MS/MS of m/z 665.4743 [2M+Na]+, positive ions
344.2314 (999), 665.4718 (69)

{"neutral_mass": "321.2416", "formula": "C18H31N3O2", "precursor_ion": "C36H62N6NaO4+", "instrument": "Bruker timsTOF Pro 2", "collision_energy": "stepped 20/40/60 eV", "ccs": "274.9"}
